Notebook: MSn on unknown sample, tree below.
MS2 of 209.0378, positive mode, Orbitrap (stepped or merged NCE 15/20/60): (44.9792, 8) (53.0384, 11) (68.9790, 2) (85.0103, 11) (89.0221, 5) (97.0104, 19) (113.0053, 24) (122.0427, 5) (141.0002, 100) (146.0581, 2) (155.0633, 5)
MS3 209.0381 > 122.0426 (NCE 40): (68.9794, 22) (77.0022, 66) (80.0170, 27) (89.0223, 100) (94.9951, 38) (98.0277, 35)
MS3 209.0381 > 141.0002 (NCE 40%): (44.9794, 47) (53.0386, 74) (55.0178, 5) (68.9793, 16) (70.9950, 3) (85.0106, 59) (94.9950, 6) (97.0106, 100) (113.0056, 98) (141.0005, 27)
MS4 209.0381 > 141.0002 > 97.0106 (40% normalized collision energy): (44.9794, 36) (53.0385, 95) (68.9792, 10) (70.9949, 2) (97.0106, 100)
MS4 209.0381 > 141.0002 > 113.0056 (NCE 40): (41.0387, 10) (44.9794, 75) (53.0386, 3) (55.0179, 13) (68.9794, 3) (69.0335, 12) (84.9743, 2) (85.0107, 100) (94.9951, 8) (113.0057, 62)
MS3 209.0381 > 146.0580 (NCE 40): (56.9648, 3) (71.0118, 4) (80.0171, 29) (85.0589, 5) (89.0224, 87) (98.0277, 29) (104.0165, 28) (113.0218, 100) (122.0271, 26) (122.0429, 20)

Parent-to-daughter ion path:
C9H9N2O2S+ -(C3H4N2)-> C6H5O2S+ -(CO2)-> C5H5S+
C9H9N2O2S+ -(C3H4N2)-> C6H5O2S+ -(CO)-> C5H5OS+
So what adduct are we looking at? [M+H]+
Molecular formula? C9H8N2O2S
Structure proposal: O=C(O)c1ccc(Cn2cccn2)s1
